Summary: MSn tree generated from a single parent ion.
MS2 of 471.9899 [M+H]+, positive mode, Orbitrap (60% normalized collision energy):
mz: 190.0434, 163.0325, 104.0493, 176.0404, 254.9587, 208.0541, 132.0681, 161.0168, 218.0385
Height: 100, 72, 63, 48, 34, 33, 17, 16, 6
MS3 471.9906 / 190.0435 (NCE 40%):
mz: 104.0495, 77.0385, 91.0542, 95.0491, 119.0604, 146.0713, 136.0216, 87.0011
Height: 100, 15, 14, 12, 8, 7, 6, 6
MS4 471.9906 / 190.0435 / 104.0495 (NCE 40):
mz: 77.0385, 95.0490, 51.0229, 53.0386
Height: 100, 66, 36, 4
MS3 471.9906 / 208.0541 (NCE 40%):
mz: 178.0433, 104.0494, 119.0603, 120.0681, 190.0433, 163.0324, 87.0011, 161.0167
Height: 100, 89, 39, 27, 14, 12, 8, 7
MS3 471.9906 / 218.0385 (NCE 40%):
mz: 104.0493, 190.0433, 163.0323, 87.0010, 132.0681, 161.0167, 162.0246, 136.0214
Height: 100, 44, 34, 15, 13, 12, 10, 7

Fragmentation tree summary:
C19H15BrN5OS2+, minus C10H7BrN2OS gives C9H8N3S+
C19H15BrN5OS2+, minus C9H7BrN2S gives C10H8N3OS+
{"formula": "C19H14BrN5OS2", "smiles": "O=C(CSc1ncn(-c2ccccc2)n1)Nc1nc(-c2ccc(Br)cc2)cs1"}
